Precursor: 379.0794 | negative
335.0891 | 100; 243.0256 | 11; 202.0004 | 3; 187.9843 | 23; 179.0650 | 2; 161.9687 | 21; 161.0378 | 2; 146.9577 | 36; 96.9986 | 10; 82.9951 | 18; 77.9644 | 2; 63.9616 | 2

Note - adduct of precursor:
[M-H]-
Which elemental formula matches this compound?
C17H20N2O4S2
Fragment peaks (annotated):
335.0891 C16H19N2O2S2-, 187.9843 C6H6NO2S2-, 146.9577 C4H3O2S2-
Canonical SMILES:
O=C(O)C(c1ccccc1)N1CCC(NS(=O)(=O)c2cccs2)CC1
Which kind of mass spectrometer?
Bruker timsTOF Pro 2
CE:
40 eV
Collision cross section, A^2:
205.3
